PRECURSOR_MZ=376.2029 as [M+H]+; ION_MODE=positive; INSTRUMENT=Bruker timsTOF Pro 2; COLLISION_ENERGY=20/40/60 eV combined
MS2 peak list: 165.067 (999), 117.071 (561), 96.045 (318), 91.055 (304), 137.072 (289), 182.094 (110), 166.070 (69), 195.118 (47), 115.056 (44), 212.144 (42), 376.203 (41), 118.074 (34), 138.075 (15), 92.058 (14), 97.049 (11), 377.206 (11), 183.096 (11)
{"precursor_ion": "C23H26N3O2+", "fragments": "182.094 C8H12N3O2+, 165.067 C8H9N2O2+, 137.072 C7H9N2O+, 117.071 C9H9+, 91.055 C7H7+", "diagnostic_ions": "91.055 = benzyl/tropylium", "formula": "C23H25N3O2", "groups": "amide; benzene ring; pyrimidine", "smiles": "Cc1nc(C)c(CC(=O)NC(CCc2ccccc2)c2ccccc2)c(=O)[nH]1"}
